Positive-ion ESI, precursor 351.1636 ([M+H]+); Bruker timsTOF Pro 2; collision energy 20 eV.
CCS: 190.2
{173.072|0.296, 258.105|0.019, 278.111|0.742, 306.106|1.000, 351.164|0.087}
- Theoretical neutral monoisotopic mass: 350.1554
- Which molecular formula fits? C17H20F2N4O2
- Which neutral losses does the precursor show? C2H7N (dimethylamine or ethylamine) to 306.106
- Ring/double-bond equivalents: 9
- Which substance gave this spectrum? N-[1-(dimethylcarbamoyl)-3,3-difluorocyclobutyl]-1,2-dimethyl-1H-1,3-benzodiazole-5-carboxamide
- Molecular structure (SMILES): Cc1nc2cc(C(=O)NC3(C(=O)N(C)C)CC(F)(F)C3)ccc2n1C
